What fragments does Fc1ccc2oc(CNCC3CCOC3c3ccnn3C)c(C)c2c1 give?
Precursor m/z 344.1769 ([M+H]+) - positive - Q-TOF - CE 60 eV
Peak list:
SMALL (below 5%)	125.0387 [C10H5+]
MEDIUM (5-30%)	83.0605 [C4H7N2+] / 95.0605 [C5H7N2+] / 133.0449 [C9H6F+] / 135.0600 [C9H8F+] / 137.0715 [C7H9N2O+] / 145.0450 [C10H6F+] / 151.0870 [C8H11N2O+] / 162.0474
LARGE (above 30% of base peak)	109.0449 [C7H6F+] / 115.0546 [C9H7+] / 163.0557 [C10H8FO+]
Collision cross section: 173.2
